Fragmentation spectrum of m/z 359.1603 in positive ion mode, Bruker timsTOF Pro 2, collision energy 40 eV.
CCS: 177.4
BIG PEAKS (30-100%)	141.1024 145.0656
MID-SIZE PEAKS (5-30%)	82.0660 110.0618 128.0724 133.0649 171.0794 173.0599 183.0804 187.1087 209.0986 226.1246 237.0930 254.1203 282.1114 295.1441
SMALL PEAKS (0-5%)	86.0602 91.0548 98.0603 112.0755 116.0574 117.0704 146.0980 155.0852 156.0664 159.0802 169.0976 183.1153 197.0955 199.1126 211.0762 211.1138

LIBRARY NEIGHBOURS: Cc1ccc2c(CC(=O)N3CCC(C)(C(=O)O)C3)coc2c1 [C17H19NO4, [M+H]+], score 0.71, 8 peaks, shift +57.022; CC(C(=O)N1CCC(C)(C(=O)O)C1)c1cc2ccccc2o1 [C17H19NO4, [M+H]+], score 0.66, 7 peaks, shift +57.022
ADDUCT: [M+H]+
CANDIDATE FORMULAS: C19H22N2O5 (+0.4 ppm), C12H22N8O3S (-1.5 ppm), C12H27N2O8P (+7.0 ppm); 75 CHNOPSFCl formulas within 10 ppm
FORMULA: C19H22N2O5
PRECURSOR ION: C19H23N2O5+
SMILES: CNC(=O)C1CCC(C(=O)O)N(C(=O)Cc2coc3ccc(C)cc23)C1
